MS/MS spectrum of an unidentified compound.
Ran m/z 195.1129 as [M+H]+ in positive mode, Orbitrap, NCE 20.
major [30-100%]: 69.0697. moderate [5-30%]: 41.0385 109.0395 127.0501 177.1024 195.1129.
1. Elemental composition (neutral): C10H14N2O2
2. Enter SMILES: C1(C(C)n2nc(C(=O)O)cc2C)CC1
